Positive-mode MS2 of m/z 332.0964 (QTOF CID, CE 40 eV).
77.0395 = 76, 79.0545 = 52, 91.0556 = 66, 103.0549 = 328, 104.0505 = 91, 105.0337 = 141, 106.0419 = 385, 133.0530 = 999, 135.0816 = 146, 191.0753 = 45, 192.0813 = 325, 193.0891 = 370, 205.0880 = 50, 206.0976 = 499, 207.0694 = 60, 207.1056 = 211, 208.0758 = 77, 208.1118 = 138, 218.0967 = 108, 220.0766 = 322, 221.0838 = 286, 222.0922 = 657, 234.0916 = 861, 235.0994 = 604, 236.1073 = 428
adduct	[M+H-H2O]+
neutral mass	349.0984
formula	C17H19NO5S
smiles	COCCc1ccc(S(=O)(=O)Nc2cccc(C)c2C(=O)O)cc1
name	2-[4-(2-methoxyethyl)benzenesulfonamido]-6-methylbenzoic acid
